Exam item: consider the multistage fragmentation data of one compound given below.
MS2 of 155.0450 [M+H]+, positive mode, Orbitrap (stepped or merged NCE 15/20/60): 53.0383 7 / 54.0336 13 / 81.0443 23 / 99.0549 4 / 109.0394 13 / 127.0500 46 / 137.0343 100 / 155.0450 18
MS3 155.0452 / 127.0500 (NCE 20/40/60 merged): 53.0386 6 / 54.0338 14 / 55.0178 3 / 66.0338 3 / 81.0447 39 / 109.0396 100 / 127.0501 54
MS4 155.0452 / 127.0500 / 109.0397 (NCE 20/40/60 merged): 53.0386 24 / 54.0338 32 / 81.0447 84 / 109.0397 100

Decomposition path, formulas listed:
C6H7N2O3+, minus CO gives C5H7N2O2+, minus H2O gives C5H5N2O+
formula: C6H6N2O3
smiles: O=C(O)Cc1ccn[nH]c1=O
